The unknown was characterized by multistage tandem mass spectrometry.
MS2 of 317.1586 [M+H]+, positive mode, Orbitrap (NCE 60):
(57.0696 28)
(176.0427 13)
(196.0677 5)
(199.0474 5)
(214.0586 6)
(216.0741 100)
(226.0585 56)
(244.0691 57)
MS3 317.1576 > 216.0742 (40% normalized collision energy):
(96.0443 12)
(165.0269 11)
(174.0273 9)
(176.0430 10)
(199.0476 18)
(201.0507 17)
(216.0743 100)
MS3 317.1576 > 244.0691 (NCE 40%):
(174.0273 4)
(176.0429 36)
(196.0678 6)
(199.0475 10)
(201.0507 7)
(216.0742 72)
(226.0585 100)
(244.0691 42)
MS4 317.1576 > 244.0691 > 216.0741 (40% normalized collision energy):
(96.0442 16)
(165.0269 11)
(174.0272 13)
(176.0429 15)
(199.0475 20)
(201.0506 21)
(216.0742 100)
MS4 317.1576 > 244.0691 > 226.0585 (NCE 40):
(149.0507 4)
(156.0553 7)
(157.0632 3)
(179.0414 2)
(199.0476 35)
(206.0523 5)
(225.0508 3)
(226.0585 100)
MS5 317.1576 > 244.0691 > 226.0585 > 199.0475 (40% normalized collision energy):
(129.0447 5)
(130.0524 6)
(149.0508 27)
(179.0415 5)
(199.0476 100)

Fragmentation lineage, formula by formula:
C14H20F3N4O+ -(C5H11NO)-> C9H9F3N3+
C14H20F3N4O+ -(C4H11N)-> C10H9F3N3O+ -(CO)-> C9H9F3N3+
C14H20F3N4O+ -(C4H11N)-> C10H9F3N3O+ -(H2O)-> C10H7F3N3+ -(CHN)-> C9H6F3N2+
FORMULA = C14H19F3N4O
SMILES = O=C(NC(C)(C)C)C1CCN(c2nccc(C(F)(F)F)n2)C1
NAME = N-tert-butyl-1-[4-(trifluoromethyl)pyrimidin-2-yl]pyrrolidine-3-carboxamide
